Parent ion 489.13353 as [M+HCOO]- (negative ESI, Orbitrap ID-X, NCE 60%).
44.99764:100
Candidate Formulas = C25H21ClN4O2 (+0.1 ppm), C20H26FO8P (+0.9 ppm), C12H23Cl2F5N8 (+2.3 ppm), C17H25ClF4N4OS (-4.6 ppm); 145 CHNOPSFCl formulas within 5 ppm
Formula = C25H21ClN4O2
Precursor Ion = C26H22ClN4O4-
Smiles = O=C(c1ccc(-c2cccc(Cl)c2)cc1)N1CC(n2cc(COc3ccccc3)nn2)C1
